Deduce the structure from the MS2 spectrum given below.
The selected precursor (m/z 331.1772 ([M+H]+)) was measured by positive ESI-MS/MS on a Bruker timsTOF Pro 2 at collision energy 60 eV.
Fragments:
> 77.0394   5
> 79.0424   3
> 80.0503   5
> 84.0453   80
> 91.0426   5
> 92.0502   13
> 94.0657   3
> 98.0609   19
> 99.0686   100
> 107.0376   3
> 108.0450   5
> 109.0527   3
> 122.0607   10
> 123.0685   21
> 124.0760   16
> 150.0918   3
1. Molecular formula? C17H22N4O3
2. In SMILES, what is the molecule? COc1cccc(CN2CCOC(C)C2c2nc(C3CC3)no2)n1
3. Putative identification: (2R,3S)-3-(3-cyclopropyl-1,2,4-oxadiazol-5-yl)-4-[(6-methoxypyridin-2-yl)methyl]-2-methylmorpholine
